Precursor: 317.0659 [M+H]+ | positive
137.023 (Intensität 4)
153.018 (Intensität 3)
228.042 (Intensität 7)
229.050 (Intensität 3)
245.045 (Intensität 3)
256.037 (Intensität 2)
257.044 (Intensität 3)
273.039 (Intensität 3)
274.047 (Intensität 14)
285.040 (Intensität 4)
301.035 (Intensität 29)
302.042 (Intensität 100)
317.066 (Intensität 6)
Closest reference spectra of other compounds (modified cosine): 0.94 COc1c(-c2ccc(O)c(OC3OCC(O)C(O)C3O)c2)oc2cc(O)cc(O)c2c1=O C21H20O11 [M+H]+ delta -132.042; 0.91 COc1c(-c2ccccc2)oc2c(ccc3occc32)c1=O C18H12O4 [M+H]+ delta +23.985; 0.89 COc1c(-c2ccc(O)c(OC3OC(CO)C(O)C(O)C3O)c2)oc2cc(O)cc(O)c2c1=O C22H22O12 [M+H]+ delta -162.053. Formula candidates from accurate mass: C16H12O7 (+1.0 ppm), C14H12ClF3N2O (-1.3 ppm), C11H15F3O5S (-1.9 ppm), C12H16F4OS2 (+2.4 ppm), C10H13F4N2O3P (-4.3 ppm); 39 CHNOPSFCl formulas within 5 ppm. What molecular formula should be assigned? C16H12O7. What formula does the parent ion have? C16H13O7+. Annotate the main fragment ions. 302.042 C15H10O7+; 301.035 C15H9O7+; 285.040 C15H9O6+; 274.047 C14H10O6+; 257.044 C14H9O5+. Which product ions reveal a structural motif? 153.018 = flavonoid A-ring RDA ion (1,3A+). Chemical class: Phenylpropanoids and polyketides > Flavonoids > O-methylated flavonoids. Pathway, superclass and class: Shikimates and Phenylpropanoids / Flavonoids / Flavonols. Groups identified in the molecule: phenol; methoxy; benzene ring. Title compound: 3-O-Methylquercetin. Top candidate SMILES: COc1c(-c2ccc(O)c(O)c2)oc2cc(O)cc(O)c2c1=O. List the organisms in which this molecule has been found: Cistus laurifolius, Vitex polygama, Vellozia streptophylla and others. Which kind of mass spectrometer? Orbitrap ID-X. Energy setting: 45% (normalized).
